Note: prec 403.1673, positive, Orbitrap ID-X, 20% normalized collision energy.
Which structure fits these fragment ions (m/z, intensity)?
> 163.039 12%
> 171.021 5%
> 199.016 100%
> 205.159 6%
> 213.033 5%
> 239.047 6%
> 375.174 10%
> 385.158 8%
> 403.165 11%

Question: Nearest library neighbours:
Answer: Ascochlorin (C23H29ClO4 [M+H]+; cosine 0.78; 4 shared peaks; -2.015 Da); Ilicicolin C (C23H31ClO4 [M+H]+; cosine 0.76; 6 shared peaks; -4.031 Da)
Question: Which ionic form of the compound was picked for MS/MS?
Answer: [M+H]+
Question: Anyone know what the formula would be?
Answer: C23H27ClO4
Question: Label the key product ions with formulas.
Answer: 385.158 C23H26ClO3+; 375.174 C22H28ClO3+; 239.047 C12H12ClO3+; 205.159 C14H21O+; 199.016 C9H8ClO3+; 171.021 C8H8ClO2+; 163.039 C9H7O3+
Question: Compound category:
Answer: Organic oxygen compounds > Organooxygen compounds > Carbonyl compounds
Question: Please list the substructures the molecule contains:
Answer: ketone, aldehyde, phenol, benzene ring, aryl chloride
Question: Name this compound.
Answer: Ilicicolin E
Question: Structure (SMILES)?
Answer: c1(O)c(C=O)c(C)c(Cl)c(O)c1CC=C(C)C=CC1(C)C(C)C=CC(=O)C1C
Question: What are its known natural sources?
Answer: Neonectria ditissima
